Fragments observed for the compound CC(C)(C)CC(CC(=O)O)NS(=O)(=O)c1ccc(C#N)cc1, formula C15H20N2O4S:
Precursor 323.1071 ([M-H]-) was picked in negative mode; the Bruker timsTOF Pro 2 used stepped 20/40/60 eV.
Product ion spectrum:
117.046=0.821
118.041=0.060
172.112=0.023
181.008=1.000
263.087=0.136
323.108=0.412
CCS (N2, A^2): 173.7
